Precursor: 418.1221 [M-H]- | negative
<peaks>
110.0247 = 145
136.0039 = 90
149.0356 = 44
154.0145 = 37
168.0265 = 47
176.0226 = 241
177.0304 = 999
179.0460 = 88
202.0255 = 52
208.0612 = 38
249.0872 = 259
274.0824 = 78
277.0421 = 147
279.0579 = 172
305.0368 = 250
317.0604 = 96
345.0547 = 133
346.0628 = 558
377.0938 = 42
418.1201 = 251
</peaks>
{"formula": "C20H19F2N3O5", "smiles": "CC1CCOC2Cn3cc(C(=O)NCc4ccc(F)cc4F)c(=O)c(O)c3C(=O)N12", "name": "Dolutegravir", "instrument": "Orbitrap ID-X", "collision_energy": "NCE 45"}
